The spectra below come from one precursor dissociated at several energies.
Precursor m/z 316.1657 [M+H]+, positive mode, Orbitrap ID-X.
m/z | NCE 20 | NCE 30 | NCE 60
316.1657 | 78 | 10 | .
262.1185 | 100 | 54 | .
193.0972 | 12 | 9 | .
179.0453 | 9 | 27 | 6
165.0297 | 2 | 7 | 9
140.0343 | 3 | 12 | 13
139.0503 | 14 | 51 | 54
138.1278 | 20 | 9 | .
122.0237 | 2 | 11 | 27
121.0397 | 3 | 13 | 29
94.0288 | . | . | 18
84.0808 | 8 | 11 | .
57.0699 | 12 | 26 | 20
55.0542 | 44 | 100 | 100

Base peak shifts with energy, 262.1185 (C13H16N3O3+) first, then 55.0542 (C4H7+) at the top of the ramp.
fragments: 262.1185 C13H16N3O3+; 193.0972 C10H13N2O2+; 139.0503 C6H7N2O2+; 122.0237 C6H4NO2+; 121.0397 C6H5N2O+; 94.0288 C5H4NO+; 84.0808 C5H10N+; 57.0699 C4H9+
formula: C17H21N3O3
smiles: CC(C)(C)c1cc(NC(=O)c2ccnc(OCC3CC3)c2)on1
name: N-(3-tert-butyl-1,2-oxazol-5-yl)-2-(cyclopropylmethoxy)pyridine-4-carboxamide
